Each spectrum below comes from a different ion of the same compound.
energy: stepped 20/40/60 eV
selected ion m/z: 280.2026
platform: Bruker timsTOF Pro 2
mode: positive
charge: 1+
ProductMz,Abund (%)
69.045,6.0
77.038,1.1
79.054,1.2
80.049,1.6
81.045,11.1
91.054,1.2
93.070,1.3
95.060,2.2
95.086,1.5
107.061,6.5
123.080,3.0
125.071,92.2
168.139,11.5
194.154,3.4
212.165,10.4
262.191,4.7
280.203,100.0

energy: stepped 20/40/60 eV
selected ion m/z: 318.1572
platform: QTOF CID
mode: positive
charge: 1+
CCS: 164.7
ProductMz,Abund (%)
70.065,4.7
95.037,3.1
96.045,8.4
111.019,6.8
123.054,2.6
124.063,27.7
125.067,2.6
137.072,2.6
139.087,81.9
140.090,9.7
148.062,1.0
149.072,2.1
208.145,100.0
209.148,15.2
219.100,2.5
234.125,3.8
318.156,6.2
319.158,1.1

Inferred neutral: 279.1953 from 280.2026 as [M+H]+, 279.1940 from 318.1572 as [M+K]+
MolecularFormula: C15H25N3O2
Identify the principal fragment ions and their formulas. from the [M+K]+ precursor, 208.145 C11H18N3O+, 139.087 C7H11N2O+, 124.063 C6H8N2O+, 96.045 C5H6NO+, 70.065 C4H8N+
2D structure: OC(CN1CCCC2(CCOCC2)C1)Cn1cccn1
Q: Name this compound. 1-{9-oxa-2-azaspiro[5.5]undecan-2-yl}-3-(1H-pyrazol-1-yl)propan-2-ol
